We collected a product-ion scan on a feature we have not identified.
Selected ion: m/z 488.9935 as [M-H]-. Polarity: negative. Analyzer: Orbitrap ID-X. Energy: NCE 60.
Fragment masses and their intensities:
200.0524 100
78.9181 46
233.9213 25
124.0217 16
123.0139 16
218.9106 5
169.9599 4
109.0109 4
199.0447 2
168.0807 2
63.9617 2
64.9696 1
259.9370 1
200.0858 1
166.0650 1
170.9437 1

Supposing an [M-H]- ion, M works out to 488.9935 + 1.0073 = 490.0008 Da.
Elemental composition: C21H19BrN2O3S2, -2.6 ppm, RDBE 13.
Fragments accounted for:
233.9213 C6H5BrNO2S-, loss of C15H13NOS
200.0524 C12H10NS-, loss of C9H8BrNO3S
124.0217 C6H6NS-, loss of C15H12BrNO3S
123.0139 C6H5NS-, loss of C15H13BrNO3S
78.9181 Br-, loss of C21H18N2O3S2; bromide
What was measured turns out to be CC(NS(=O)(=O)c1ccc(Br)cc1)C(=O)Nc1ccccc1Sc1ccccc1, i.e. C21H19BrN2O3S2.
